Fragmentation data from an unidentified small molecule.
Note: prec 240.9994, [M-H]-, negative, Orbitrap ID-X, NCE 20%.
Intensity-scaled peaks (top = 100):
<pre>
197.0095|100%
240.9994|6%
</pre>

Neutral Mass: 242.0070
Precursor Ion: C7H5ClF3N2O2-
Fragments: 197.0095 C6H5ClF3N2-
Neutral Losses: CO2 (carbon dioxide) to 197.0095
Formula: C7H6ClF3N2O2
Rdbe: 4
Groups: carboxylic acid, pyrazole, trifluoromethyl, aryl chloride
Smiles: Cc1c(Cl)c(C(F)(F)F)nn1CC(=O)O
